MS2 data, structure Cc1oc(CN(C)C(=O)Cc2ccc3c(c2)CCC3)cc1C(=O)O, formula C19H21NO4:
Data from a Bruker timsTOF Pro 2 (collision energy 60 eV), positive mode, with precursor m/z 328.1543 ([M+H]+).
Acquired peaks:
major (> 30 %) at m/z 121.0287 [C7H5O2+].
moderate (5–30 %) at m/z 139.0395 [C7H7O3+],79.0180 [C5H3O+],93.0338 [C6H5O+],131.0859 [C10H11+],91.0545 [C7H7+],65.0390 [C5H5+].
minor (≤ 5 %) at m/z 116.0619 [C9H8+].
Ion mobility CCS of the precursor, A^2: 185.2
